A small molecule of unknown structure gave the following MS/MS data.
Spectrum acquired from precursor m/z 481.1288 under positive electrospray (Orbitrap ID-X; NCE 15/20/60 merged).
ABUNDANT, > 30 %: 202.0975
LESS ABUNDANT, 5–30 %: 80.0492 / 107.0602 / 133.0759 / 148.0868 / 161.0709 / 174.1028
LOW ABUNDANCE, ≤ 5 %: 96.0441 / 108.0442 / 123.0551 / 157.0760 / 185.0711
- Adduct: [M+H]+
- What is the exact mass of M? 480.1198
- Formula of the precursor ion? C22H24ClF2N4O2S+
- Fragmentation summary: 202.0975 C11H12N3O+, 185.0711 C11H9N2O+, 174.1028 C10H12N3+, 148.0868 C8H10N3+, 133.0759 C8H9N2+, 108.0442 C6H6NO+, 107.0602 C6H7N2+, 80.0492 C5H6N+
- Determine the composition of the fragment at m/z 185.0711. C11H9N2O+
- What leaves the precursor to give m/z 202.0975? C11H12ClF2NOS
- Based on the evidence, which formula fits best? C22H23ClF2N4O2S
- Double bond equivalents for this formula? 12
- To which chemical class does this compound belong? Pyrazolylpyridines
- Which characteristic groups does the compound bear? alcohol, tertiary amine, pyridine, piperidine, thiophene, pyrazole, aryl chloride
- Annotation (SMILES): c12cc(Cl)sc1C1(CCN(Cc3cn(-c4ncccc4CO)nc3C)CC1)OCC2(F)F
